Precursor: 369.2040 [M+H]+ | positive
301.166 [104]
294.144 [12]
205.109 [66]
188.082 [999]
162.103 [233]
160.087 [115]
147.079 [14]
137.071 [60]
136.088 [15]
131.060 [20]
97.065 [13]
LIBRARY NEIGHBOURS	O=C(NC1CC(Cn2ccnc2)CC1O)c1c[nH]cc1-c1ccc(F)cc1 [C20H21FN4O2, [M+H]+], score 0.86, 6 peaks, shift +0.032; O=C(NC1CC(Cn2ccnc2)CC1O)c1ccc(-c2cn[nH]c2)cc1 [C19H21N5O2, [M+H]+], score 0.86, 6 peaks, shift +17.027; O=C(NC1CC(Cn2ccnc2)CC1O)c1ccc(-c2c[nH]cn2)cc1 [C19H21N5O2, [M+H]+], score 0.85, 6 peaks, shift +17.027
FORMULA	C19H24N6O2
FRAGMENTS	301.166 C16H21N4O2+; 205.109 C10H13N4O+; 188.082 C10H10N3O+; 162.103 C9H12N3+; 160.087 C9H10N3+; 137.071 C7H9N2O+
SMILES	CN(C)c1nc2cc(C(=O)NC3CC(Cn4ccnc4)CC3O)ccc2[nH]1
INSTRUMENT	Bruker timsTOF Pro 2
COLLISION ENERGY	40 eV
CCS	187.4
